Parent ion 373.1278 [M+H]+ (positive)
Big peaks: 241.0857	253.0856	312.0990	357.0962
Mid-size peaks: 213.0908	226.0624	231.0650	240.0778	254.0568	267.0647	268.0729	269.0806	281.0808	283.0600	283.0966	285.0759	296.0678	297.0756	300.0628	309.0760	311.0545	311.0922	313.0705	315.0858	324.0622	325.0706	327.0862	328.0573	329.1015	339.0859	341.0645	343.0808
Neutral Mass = 372.1209
Formula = C20H20O7
Smiles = COc1ccc(-c2oc3cc(OC)cc(OC)c3c(=O)c2OC)cc1OC
Name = Quercetin pentamethyl ether
Reported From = Kaempferia parviflora, Melicope triphylla, Melicope subunifoliolata
Instrument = Orbitrap ID-X
Collision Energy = 60% (normalized)
